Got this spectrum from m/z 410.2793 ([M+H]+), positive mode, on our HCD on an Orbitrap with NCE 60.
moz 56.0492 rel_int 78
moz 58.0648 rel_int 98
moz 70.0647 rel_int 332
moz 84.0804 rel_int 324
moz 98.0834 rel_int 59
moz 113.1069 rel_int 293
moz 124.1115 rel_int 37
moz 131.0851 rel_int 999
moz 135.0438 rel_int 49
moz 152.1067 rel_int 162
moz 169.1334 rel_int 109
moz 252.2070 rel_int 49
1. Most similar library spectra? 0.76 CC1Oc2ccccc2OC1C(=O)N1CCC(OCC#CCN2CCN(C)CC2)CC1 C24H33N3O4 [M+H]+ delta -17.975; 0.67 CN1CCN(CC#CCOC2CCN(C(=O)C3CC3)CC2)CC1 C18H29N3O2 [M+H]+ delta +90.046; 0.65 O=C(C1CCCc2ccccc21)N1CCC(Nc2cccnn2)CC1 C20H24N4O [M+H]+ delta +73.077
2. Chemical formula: C25H35N3O2
3. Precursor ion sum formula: C25H36N3O2+
4. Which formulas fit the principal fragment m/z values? 169.1334 C9H17N2O+; 152.1067 C9H14NO+; 131.0851 C10H11+; 113.1069 C6H13N2+; 84.0804 C5H10N+; 70.0647 C4H8N+; 58.0648 C3H8N+; 56.0492 C3H6N+
5. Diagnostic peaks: 84.0804 = tetrahydropyridinium (piperidine type)
6. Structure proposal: CN1CCN(CC#CCOC2CCN(C(=O)C3CCCc4ccccc43)CC2)CC1
